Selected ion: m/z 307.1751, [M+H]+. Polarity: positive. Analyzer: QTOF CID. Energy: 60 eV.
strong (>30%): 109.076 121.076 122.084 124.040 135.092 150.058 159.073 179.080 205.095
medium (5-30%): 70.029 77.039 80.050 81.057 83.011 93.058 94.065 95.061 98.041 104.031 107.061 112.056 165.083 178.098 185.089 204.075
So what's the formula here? C13H21F3N4O. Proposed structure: C(F)(F)(F)Cn1nc(C)c(C(C)NC(=O)N(C)CC)c1C.
